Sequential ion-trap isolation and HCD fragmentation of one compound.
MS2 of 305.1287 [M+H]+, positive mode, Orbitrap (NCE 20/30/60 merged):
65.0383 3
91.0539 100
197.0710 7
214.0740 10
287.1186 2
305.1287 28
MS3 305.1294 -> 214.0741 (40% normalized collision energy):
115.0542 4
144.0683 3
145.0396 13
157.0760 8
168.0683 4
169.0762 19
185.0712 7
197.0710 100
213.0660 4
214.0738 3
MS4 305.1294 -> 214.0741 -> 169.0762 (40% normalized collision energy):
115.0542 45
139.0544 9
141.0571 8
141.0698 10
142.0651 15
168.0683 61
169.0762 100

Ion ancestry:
C19H17N2O2+ -(C7H7)-> C12H10N2O2+ -(CHO2)-> C11H9N2+
Top-ranked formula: C19H16N2O2
Resolved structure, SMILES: OCc1ccc(-c2nn(Cc3ccccc3)c3ccccc23)o1
Putative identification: yc-1
